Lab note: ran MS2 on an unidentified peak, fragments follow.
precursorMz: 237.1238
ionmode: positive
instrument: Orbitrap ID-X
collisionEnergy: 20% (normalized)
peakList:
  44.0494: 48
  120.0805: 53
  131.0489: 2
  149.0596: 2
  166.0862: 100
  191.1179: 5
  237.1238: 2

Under [M+H]+, neutral M equals 237.1238 - 1.0073 = 236.1165 Da.
How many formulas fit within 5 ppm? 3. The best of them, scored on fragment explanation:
C12H16N2O3 +1.8 ppm, 100%
C10H18F2N2S +2.7 ppm, 23%
C9H17FN2O4 -3.0 ppm, 23%
Peak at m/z 166.0862: consistent with C9H12NO2+ from C12H16N2O3, impossible for C10H18F2N2S.
The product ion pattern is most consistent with C12H16N2O3 (mass error +1.8 ppm, RDBE 6).
Which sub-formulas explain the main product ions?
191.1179 C11H15N2O+, loss of formic acid (or H2O + CO) (CH2O2)
166.0862 C9H12NO2+, loss of C3H5NO
120.0805 C8H10N+, loss of C4H7NO3; phenylalanine immonium
44.0494 C2H6N+, loss of C10H11NO3
Interpreted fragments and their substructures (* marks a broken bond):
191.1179 *C(Cc1ccccc1)NC(=O)C(C)N
166.0862 *NC(Cc1ccccc1)C(=O)O
120.0805 *NC(*)Cc1ccccc1
Compound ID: Ala-phe; molecular formula C12H16N2O3; SMILES CC(N)C(=O)NC(Cc1ccccc1)C(=O)O
